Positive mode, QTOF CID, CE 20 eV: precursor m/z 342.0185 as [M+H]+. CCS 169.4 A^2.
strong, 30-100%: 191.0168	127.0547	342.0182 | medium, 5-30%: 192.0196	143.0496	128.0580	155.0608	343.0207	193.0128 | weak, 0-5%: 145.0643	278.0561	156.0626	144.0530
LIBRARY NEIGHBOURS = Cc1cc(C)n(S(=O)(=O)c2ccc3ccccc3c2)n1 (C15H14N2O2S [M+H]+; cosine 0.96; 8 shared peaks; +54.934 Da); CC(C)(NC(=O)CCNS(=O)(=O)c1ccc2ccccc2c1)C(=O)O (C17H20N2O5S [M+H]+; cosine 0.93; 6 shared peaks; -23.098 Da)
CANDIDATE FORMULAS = C13H9F2N3O2S2 (+2.3 ppm), C11H11F3NO4PS (+4.0 ppm), C7H11F4N3O4S2 (-4.4 ppm), C15H4FN3O6 (+8.2 ppm), C18H9F2NS2 (-9.5 ppm); 106 CHNOPSFCl formulas within 10 ppm
FORMULA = C13H9F2N3O2S2
PRECURSOR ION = C13H10F2N3O2S2+
FRAGMENTS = 191.0168 C10H7O2S+, 127.0547 C10H7+
SMILES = O=S(=O)(Nc1nnc(C(F)F)s1)c1cccc2ccccc12
